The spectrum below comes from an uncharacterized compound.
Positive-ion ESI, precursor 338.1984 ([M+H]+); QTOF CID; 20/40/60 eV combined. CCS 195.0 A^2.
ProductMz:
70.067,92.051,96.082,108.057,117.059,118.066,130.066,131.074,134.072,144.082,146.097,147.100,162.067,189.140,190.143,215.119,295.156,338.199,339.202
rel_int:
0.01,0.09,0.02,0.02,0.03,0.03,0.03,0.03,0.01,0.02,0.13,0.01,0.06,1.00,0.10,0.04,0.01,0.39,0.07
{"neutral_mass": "337.1903", "precursor_ion": "C19H24N5O+", "fragments": "189.140 C12H17N2+, 162.067 C8H8N3O+, 146.097 C10H12N+, 131.074 C9H9N+, 130.066 C9H8N+, 92.051 C6H6N+", "formula": "C19H23N5O", "rdbe": "11", "groups": "tertiary amine; pyridine; piperidine; pyrazole", "smiles": "Cn1cc(-c2cc(CN3CCC(Cc4cccnc4)CC3)on2)cn1"}
